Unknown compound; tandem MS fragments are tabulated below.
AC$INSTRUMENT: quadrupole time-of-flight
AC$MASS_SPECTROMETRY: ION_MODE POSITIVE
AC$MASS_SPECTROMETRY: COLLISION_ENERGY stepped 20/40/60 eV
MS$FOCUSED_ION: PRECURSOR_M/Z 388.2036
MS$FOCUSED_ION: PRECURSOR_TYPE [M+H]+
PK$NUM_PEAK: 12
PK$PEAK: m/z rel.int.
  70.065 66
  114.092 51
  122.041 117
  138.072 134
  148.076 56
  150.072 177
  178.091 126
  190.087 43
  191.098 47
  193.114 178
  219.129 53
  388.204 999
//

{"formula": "C21H26FN3O3", "groups": "amide, alcohol, tertiary amine, aniline nitrogen, benzene ring, piperazine, aryl fluoride", "smiles": "CC(=O)Nc1ccc(OCC(O)CN2CCN(c3ccc(F)cc3)CC2)cc1"}
